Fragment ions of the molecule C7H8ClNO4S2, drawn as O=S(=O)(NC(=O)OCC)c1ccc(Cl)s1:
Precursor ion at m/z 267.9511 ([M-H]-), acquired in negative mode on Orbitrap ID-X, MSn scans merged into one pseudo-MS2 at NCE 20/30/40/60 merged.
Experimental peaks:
41.998; 6 <CNO->
50.003; 11
74.004; 27
77.965; 20 <NO2S->
79.973; 3 <C4S->
80.980; 26 <C4HS->
93.976; 6
94.983; 4
105.976; 100
159.953; 39 <C4H2NO2S2->
185.932; 40 <C5NO3S2->
195.930; 21 <C4H3ClNO2S2->
221.909; 61 <C5HClNO3S2->
267.950; 77 <C7H7ClNO4S2->
